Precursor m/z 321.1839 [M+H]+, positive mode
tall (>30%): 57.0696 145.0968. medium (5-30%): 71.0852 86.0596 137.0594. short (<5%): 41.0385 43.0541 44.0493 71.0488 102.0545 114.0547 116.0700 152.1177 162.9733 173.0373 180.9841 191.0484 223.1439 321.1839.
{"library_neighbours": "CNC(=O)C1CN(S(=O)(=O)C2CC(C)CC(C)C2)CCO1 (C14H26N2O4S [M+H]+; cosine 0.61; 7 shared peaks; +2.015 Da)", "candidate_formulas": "C7H23ClF2N10 (+0.8 ppm), C14H28N2O4S (-1.1 ppm), C15H21FN6O (+1.7 ppm), C14H25F5O2 (-2.6 ppm), C22H24O2 (-3.1 ppm); 14 CHNOPSFCl formulas within 5 ppm", "formula": "C14H28N2O4S", "precursor_ion": "C14H29N2O4S+", "fragments": "145.0968 C6H13N2O2+, 86.0596 C4H8NO+, 71.0852 C5H11+, 71.0488 C4H7O+, 57.0696 C4H9+, 44.0493 C2H6N+, 41.0385 C3H5+", "diagnostic_ions": "57.0696 = butyl cation", "smiles": "CNC(=O)C1CN(S(=O)(=O)CC(C(C)C)C(C)C)CCO1", "instrument": "Orbitrap ID-X", "collision_energy": "NCE 30"}
